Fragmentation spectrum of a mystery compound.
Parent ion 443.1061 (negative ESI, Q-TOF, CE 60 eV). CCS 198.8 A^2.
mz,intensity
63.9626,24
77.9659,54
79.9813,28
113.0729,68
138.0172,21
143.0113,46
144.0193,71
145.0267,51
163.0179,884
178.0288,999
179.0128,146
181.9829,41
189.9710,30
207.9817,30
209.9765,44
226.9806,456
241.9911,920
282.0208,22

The [M-H]- assignment implies a neutral mass of 443.1061 + 1.0073 = 444.1134 Da.
Mass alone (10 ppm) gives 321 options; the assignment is C20H20F4N2O3S, error +0.7 ppm, RDBE 10.
Interpreting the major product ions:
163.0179 C7H3F4-, loss of C13H16N2O3S
145.0267 C7H4F3-, loss of C13H15FN2O3S
144.0193 C7H3F3-, loss of C13H16FN2O3S
113.0729 C5H9N2O-, loss of C15H10F4O2S
77.9659 NO2S-, loss of C20H19F4NO
For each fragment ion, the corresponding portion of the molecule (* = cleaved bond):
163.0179 *c1ccc(F)c(C(F)(F)F)c1
113.0729 *NCC1CC(=O)N(*)C1
77.9659 *NS(*)(=O)=O
What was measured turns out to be O=C1CC(CNS(=O)(=O)c2ccc(F)c(C(F)(F)F)c2)CN1CCc1ccccc1, i.e. C20H20F4N2O3S.
